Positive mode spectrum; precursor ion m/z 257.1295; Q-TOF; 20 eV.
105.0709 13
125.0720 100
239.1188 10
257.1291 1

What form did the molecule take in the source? [M+H]+
Possible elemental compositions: C6H18FN6O2P (+3.7 ppm), C15H16N2O2 (+4.1 ppm), C12H20ClF3 (+6.5 ppm); 18 CHNOPSFCl formulas within 10 ppm
So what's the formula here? C15H16N2O2
Formula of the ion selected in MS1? C15H17N2O2+
Q: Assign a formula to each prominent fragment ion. 239.1188 C15H15N2O+; 125.0720 C6H9N2O+; 105.0709 C8H9+
Enter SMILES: Cc1ccc(CC(=O)Nc2cccn(C)c2=O)cc1
